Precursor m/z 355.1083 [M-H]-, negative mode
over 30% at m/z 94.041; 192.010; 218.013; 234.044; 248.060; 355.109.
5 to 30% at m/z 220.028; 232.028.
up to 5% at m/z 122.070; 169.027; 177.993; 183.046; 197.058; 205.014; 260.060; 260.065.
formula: C17H17ClN6O
precursor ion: C17H16ClN6O-
fragments: 248.060 C12H11ClN3O-; 234.044 C11H9ClN3O-; 220.028 C10H7ClN3O-; 218.013 C10H5ClN3O-; 94.041 C4H4N3-
smiles: O=c1[nH]c(CN2CCN(c3cnccn3)CC2)nc2ccc(Cl)cc12
instrument: Bruker timsTOF Pro 2
collision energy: 40 eV
ccs: 189.1
